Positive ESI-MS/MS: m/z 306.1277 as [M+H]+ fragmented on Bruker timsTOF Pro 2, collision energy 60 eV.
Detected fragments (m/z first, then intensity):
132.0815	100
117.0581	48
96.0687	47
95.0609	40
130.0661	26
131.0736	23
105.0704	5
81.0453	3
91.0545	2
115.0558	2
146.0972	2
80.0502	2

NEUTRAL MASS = 305.1198
CANDIDATE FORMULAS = C7H21ClFN7OS (+1.1 ppm), C15H19N3O2S (+2.1 ppm), C12H17F6NO (-3.3 ppm), C20H16FNO (-3.8 ppm), C15H16FN3O3 (+9.4 ppm); 40 CHNOPSFCl formulas within 10 ppm
FORMULA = C15H19N3O2S
DIAGNOSTIC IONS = 91.0545 = benzyl/tropylium
GROUPS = aniline nitrogen, sulfonamide, benzene ring, pyrazole
SMILES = Cc1c(S(=O)(=O)N2c3ccccc3CC2(C)C)cnn1C
